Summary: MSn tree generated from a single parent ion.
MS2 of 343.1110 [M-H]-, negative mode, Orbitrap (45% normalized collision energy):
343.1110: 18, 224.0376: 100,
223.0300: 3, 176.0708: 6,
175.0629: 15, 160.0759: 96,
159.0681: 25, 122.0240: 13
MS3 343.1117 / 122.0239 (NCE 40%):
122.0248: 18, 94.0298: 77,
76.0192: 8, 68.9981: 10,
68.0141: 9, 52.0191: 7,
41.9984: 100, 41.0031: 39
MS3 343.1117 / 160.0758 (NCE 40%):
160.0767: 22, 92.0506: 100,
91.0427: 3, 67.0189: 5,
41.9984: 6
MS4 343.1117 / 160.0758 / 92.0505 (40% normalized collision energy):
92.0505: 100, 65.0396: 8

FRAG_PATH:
C18H19N2O3S-, minus C8H9NO2S gives C10H10NO-, minus C4H4O gives C6H6N-
{"formula": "C18H20N2O3S", "smiles": "Cc1cccc(C)c1NS(=O)(=O)c1ccc(NC(=O)C2CC2)cc1"}
